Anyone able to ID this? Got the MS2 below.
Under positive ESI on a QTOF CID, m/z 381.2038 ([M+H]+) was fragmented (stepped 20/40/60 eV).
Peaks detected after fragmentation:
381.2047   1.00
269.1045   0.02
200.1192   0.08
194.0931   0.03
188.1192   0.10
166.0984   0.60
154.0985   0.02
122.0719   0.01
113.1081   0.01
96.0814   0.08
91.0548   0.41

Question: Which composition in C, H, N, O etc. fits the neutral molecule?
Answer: C20H24N6O2
Question: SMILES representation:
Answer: Cc1cc(NC(=O)Cn2nc3n(c2=O)CCCCC3)n(Cc2ccccc2)n1
